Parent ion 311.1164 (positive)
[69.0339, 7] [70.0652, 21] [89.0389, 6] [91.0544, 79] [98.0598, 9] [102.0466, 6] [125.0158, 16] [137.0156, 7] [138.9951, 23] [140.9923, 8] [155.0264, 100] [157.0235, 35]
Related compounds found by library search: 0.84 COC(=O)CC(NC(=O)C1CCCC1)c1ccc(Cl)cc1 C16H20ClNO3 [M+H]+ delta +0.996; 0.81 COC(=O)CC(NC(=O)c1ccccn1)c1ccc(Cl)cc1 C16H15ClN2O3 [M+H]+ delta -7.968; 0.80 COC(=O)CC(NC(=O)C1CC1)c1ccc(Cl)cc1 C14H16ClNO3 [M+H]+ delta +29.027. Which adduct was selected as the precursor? [M+H]+. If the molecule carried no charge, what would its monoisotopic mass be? 310.1084. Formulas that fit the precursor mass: C15H19ClN2O3 (+2.3 ppm), C10H20Cl2N6O (+5.0 ppm), C9H20ClN6O2P (+5.6 ppm), C9H14N10OS (+6.0 ppm); 45 CHNOPSFCl formulas within 10 ppm. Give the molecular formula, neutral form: C15H19ClN2O3. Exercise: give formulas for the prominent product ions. 155.0264 C8H8ClO+; 137.0156 C8H6Cl+; 125.0158 C7H6Cl+; 98.0598 C5H8NO+; 91.0544 C7H7+; 89.0389 C7H5+; 70.0652 C4H8N+; 69.0339 C4H5O+. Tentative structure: COC(=O)CC(NC(=O)C1CCNC1)c1ccc(Cl)cc1. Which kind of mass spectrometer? Bruker timsTOF Pro 2. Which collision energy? 60 eV. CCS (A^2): 178.4.
